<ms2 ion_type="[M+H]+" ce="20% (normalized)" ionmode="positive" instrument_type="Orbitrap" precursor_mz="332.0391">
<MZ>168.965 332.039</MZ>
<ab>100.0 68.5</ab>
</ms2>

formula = C15H14BrN3O
precursor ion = C15H15BrN3O+
fragments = 168.965 C7H6Br+
smiles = O=C(NCc1ccc(Br)cc1)c1cc2c(nn1)CCC2
